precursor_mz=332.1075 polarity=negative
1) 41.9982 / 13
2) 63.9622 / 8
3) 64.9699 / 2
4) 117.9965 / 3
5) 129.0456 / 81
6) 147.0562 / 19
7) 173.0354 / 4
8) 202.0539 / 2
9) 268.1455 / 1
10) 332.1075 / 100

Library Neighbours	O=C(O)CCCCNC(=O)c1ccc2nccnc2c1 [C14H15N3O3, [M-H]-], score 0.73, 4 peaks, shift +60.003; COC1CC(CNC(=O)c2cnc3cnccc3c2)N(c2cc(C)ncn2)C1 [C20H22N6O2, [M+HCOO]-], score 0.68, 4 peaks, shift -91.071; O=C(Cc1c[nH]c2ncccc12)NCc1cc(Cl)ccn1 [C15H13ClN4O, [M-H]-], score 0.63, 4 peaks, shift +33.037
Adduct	[M-H]-
Formula	C16H19N3O3S
Precursor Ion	C16H18N3O3S-
Fragments	129.0456 C8H5N2-, 63.9622 O2S-, 41.9982 CNO-
Diagnostic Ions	41.9982 = cyanate
Smiles	CC1(C)CC(NC(=O)c2ccnc3ccncc23)CCS1(=O)=O
Instrument	Orbitrap ID-X
Collision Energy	stepped or merged NCE 20/45/60
